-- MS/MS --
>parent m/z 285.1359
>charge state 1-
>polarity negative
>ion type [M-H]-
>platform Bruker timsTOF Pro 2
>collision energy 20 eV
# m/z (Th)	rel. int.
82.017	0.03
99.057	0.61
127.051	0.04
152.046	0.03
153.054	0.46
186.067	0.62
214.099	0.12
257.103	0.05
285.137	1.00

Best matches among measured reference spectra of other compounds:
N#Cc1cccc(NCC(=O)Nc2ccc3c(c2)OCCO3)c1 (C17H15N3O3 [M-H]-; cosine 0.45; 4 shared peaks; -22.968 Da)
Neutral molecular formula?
C15H18N4O2
Interpreted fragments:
257.103 C13H13N4O2-, 214.099 C12H12N3O-, 186.067 C10H8N3O-, 153.054 C6H7N3O2-
Substructures:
amide; pyridine
What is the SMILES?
C(=O)(Cc1nc(C2(c3ccncc3)CCC2)no1)NCC
